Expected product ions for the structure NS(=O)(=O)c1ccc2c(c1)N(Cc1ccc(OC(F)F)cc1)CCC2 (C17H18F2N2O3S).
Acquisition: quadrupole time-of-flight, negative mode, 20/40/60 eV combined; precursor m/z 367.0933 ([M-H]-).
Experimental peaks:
367.0933 100
209.0391 69
211.0550 32
210.0467 28
195.0270 8
145.0770 5
221.0397 4
143.0613 3
317.0968 3
182.0279 3
